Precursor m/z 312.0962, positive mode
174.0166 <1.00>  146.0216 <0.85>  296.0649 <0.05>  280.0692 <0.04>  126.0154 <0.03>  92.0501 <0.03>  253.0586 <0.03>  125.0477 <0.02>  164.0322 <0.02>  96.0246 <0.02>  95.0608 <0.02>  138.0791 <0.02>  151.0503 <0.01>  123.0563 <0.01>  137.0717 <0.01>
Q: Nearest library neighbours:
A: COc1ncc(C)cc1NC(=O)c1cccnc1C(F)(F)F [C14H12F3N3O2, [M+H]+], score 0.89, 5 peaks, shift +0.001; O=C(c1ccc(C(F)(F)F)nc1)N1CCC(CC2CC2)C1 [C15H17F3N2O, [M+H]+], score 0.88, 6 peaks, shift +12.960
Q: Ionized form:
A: [M+H]+
Q: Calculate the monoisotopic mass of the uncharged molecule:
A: 311.0882
Q: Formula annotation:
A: C14H12F3N3O2
Q: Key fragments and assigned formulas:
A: 296.0649 C13H9F3N3O2+; 280.0692 C13H9F3N3O+; 174.0166 C7H3F3NO+; 146.0216 C6H3F3N+; 126.0154 C6H2F2N+
Q: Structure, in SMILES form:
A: COc1ncc(C)cc1NC(=O)c1ccc(C(F)(F)F)nc1
Q: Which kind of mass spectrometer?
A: Bruker timsTOF Pro 2
Q: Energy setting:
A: 40 eV
Q: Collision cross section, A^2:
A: 175.3
